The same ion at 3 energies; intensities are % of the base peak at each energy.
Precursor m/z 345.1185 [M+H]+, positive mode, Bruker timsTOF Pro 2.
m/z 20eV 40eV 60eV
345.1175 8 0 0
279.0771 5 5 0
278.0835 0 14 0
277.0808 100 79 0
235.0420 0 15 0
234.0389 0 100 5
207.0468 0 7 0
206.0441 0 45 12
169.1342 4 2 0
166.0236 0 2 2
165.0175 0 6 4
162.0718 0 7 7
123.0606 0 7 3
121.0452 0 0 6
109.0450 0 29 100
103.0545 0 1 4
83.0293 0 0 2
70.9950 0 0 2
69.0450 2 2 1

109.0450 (C7H6F+) becomes the base peak at high energy, while 277.0808 (C14H14FN2OS+) holds that role at low energy.
State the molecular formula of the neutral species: C17H17FN4OS. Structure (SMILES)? Cc1nc(Cc2ccc(F)cc2)sc1C(=O)NCCn1ccnc1.
